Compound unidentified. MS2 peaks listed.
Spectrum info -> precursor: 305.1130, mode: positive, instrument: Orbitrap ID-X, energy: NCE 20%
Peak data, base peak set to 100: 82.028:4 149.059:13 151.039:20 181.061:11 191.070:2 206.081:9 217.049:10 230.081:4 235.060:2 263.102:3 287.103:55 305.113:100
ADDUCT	[M+H]+
NEUTRAL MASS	304.1059
FORMULA	C15H16N2O5
NAME	6-(2-acetyl-5-methoxyphenoxy)-1,3-dimethyl-2,4(1H,3H)-pyrimidinedione
SMILES	COc1ccc(C(C)=O)c(Oc2cc(=O)n(C)c(=O)n2C)c1
